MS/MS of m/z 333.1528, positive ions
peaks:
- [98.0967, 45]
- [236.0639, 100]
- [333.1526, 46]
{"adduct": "[M+H]+", "candidate_formulas": "C17H18F2N4O (+2.0 ppm), C20H17FN4 (+5.4 ppm), C10H21N8O3P (-5.7 ppm), C14H24F4O2S (+6.7 ppm), C12H27ClFN2O3P (+7.0 ppm); 51 CHNOPSFCl formulas within 10 ppm", "formula": "C17H18F2N4O", "groups": "urea; benzene ring; piperidine; pyrazole; aryl fluoride", "smiles": "c1c(-c2cc(F)cc(F)c2)nn(C)c1NC(=O)N1CCCC2CC21", "instrument": "Bruker timsTOF Pro 2", "collision_energy": "20 eV", "ccs": "182.2"}
